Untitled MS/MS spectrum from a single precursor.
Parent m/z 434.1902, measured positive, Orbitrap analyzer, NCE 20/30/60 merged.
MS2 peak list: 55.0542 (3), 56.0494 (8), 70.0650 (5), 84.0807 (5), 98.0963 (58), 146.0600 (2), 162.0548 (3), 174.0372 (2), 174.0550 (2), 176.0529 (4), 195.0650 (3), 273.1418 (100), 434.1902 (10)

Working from [M+H]+: M = 434.1902 - 1.0073 = 433.1829 Da.
With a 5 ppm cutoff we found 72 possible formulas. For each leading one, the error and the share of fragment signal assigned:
C14H24FN9O6 -1.0 ppm, 100%
C19H26F3N3O5 +1.1 ppm, 100%
C25H27N3O2S +1.2 ppm, 99%
C17H23N9O5 +1.6 ppm, 100%
C15H25F2N9O2S +2.1 ppm, 100%
C17H23N9O5 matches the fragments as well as C25H27N3O2S; still, the formula is C25H27N3O2S (+1.2 ppm, RDBE 14).
Product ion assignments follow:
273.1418 C16H21N2S+, loss of C9H7NO2
98.0963 C6H12N+, loss of C19H16N2O2S
84.0807 C5H10N+, loss of C20H18N2O2S
70.0650 C4H8N+, loss of C21H20N2O2S
56.0494 C3H6N+, loss of C22H22N2O2S
Class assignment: Diazinanes / Piperazines
Assigned: Brexpiprazole / C25H27N3O2S / O=c1ccc2ccc(OCCCCN3CCN(c4cccc5sccc45)CC3)cc2[nH]1
